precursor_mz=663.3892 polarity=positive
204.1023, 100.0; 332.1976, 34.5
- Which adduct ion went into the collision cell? [2M+H]+
- Anyone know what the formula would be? C18H25N3O3
- Annotated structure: Cc1cc(C(=O)NC2CCC(=O)NC2C)ccc1N1CCOCC1
- Which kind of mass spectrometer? Bruker timsTOF Pro 2
- Collision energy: 20/40/60 eV combined
- Collision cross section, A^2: 265.2
